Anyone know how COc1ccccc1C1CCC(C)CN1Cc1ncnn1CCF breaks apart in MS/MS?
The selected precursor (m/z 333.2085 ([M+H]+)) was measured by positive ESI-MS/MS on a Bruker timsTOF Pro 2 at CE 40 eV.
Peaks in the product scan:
**Major, above 30% of base peak** 121.066 218.155 116.063
**Moderate, 5-30%** 91.055 93.071 147.081
**Minor, below 5%** 189.128 84.081 96.081 159.081 70.041
CCS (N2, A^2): 174.8
